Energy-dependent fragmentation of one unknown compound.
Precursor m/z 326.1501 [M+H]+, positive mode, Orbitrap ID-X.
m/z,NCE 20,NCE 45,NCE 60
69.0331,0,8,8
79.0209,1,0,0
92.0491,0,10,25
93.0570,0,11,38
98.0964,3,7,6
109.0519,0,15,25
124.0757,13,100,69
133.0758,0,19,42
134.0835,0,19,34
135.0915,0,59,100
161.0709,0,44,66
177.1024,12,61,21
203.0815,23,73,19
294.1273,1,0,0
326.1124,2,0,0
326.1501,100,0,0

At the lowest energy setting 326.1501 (C18H20N3O3+) is the base peak; at the highest, 135.0915 (C8H11N2+) is.
Chemical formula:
C18H19N3O3
Enter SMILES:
C1Cc2cc(NC(=O)Nc3ccc(OC)cc3)ccc2N1C(C)=O
